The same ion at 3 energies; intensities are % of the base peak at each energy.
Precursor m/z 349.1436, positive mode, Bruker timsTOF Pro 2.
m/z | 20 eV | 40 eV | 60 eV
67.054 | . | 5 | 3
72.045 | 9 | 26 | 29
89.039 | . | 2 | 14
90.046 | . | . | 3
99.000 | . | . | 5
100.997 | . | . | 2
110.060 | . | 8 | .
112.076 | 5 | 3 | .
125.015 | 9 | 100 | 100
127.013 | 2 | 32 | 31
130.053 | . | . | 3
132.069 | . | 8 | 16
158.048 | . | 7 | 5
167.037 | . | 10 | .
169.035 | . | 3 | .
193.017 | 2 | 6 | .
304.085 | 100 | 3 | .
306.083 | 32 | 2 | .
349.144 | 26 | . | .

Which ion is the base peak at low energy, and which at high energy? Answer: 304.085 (C15H15ClN3O2+) and 125.015 (C7H6Cl+), respectively.
Q: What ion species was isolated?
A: [M+H]+
Q: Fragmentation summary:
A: 304.085 C15H15ClN3O2+, 132.069 C8H8N2+, 125.015 C7H6Cl+, 89.039 C7H5+, 72.045 C3H6NO+
Q: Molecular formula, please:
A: C17H21ClN4O2
Q: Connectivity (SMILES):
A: CN(C)C(=O)N1CCC(c2nc(Cc3ccc(Cl)cc3)no2)CC1
